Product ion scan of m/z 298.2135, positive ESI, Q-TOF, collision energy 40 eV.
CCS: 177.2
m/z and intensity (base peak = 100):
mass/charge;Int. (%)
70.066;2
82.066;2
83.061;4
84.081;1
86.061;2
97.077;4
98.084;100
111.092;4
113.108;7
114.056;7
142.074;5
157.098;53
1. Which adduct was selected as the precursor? [M+H]+
2. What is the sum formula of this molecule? C15H27N3O3
3. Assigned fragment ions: 157.098 C7H13N2O2+, 142.074 C6H10N2O2+, 114.056 C5H8NO2+, 113.108 C6H13N2+, 111.092 C6H11N2+, 98.084 C5H10N2+, 97.077 C5H9N2+, 83.061 C4H7N2+
4. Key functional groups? carboxylic acid; amide; tertiary amine; piperazine
5. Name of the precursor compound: 2-(4-{[cyclohexyl(methyl)carbamoyl]methyl}piperazin-1-yl)acetic acid
6. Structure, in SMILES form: CN(C(=O)CN1CCN(CC(=O)O)CC1)C1CCCCC1
